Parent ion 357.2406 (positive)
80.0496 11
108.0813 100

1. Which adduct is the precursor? [M+H]+
2. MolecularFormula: C19H28N6O
3. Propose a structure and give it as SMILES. CCn1ccc(CNC2CCN(c3nc(C(=O)NC)nc(C)c3C)C2)c1
4. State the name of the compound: 4-[(3R)-3-{[(1-ethyl-1H-pyrrol-3-yl)methyl]amino}pyrrolidin-1-yl]-N,5,6-trimethylpyrimidine-2-carboxamide
5. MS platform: Bruker timsTOF Pro 2
6. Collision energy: 40 eV
7. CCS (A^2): 190.2
